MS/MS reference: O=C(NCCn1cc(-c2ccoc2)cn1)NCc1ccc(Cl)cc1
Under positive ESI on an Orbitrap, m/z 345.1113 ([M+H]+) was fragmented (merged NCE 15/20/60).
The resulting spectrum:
>30%: [125.0151 [C7H6Cl+], 178.0975 [C9H12N3O+], 204.0767 [C10H10N3O2+]]
5-30%: [44.0494 [C2H6N+], 70.0286 [C3H4NO+], 106.0650 [C7H8N+], 132.0681 [C8H8N2+], 133.0759 [C8H9N2+], 135.0552 [C7H7N2O+], 161.0710 [C9H9N2O+], 211.0633 [C10H12ClN2O+], 345.1102 [C17H18ClN4O2+]]
